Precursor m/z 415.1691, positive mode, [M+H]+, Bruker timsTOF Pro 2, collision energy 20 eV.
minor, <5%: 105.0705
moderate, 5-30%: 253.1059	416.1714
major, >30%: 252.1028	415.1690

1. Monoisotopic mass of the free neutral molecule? 414.1613
2. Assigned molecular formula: C22H26N2O4S
3. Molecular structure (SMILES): Cc1cccc(CNC(=O)c2ccc(C(=O)N3CCCC(S(C)(=O)=O)C3)cc2)c1
